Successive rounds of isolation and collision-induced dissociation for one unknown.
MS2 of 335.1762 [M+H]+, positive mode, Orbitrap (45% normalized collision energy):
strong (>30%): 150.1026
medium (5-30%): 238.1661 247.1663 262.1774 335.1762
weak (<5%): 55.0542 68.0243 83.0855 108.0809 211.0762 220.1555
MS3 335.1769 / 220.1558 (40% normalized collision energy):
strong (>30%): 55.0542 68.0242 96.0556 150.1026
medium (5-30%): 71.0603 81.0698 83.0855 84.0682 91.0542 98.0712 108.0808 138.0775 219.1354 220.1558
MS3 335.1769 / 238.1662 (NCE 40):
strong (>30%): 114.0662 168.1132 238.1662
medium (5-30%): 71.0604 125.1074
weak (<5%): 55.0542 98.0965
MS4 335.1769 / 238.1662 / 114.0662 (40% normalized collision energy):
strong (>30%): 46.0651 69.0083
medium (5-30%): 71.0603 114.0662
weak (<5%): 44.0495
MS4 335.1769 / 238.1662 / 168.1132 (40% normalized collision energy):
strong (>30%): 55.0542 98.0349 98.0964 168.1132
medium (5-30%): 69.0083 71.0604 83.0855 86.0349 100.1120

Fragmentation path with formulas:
C14H23N8S+, minus C3H5N3S gives C11H18N5+
Formula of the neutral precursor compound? C14H22N8S
Enter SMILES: CSc1ncn(-c2nc(N(C)C)nc(N3CCCCCC3)n2)n1
Record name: 4-(AZEPAN-1-YL)-N,N-DIMETHYL-6-[3-(METHYLSULFANYL)-1H-1,2,4-TRIAZOL-1-YL]-1,3,5-TRIAZIN-2-AMINE
